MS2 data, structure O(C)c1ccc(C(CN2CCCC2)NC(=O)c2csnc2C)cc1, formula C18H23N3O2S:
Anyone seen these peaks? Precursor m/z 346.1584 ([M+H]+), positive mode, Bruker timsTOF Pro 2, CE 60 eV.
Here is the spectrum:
126.0012 Th / 999 "C5H4NOS+"; 121.0658 Th / 539 "C8H9O+"; 105.0704 Th / 451 "C8H9+"; 135.0809 Th / 389 "C9H11O+"; 172.1125 Th / 324 "C12H14N+"; 173.1200 Th / 250 "C12H15N+"; 103.0547 Th / 208 "C8H7+"; 204.1389 Th / 207 "C13H18NO+"; 189.1152 Th / 174 "C12H15NO+"; 91.0546 Th / 171 "C7H7+"; 79.0548 Th / 171 "C6H7+"; 77.0391 Th / 163 "C6H5+"; 160.0760 Th / 160 "C10H10NO+"; 84.9746 Th / 157; 160.1124 Th / 151 "C11H14N+"; 188.1071 Th / 144 "C12H14NO+"; 120.0573 Th / 141; 96.0810 Th / 132 "C6H10N+"; 170.0964 Th / 114 "C12H12N+"
Ion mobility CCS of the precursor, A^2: 187.3
